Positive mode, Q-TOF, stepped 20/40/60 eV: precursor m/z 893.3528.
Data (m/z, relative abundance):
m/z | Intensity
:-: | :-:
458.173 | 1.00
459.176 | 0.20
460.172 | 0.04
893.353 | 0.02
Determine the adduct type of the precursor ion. [2M+Na]+
Based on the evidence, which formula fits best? C21H29N3O5S
Equivalents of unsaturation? 9
